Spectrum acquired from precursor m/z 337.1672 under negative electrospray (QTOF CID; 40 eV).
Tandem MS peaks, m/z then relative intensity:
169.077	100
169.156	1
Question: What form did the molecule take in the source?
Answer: [M-H]-
Question: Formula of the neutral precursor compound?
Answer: C19H22N4O2
Question: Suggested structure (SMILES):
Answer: CCN1CCCC(NC(=O)Nc2ccnc(-c3ccccc3)c2)C1=O
